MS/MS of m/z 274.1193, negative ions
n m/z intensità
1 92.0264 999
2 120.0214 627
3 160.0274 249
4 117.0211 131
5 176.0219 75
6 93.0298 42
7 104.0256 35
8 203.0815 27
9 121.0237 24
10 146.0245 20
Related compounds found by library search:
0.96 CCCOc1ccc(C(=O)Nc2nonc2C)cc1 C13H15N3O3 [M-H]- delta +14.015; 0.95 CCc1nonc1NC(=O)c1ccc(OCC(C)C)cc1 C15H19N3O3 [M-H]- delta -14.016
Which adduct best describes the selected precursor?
[M-H]-
Suggest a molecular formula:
C14H17N3O3
Major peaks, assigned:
120.0214 C5H2N3O-; 117.0211 C7H3NO-; 92.0264 C4H2N3-
What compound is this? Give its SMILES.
CCc1nonc1NC(=O)c1ccc(OC(C)C)cc1
Instrument:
Bruker timsTOF Pro 2
Which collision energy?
40 eV
Collision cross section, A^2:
170.9
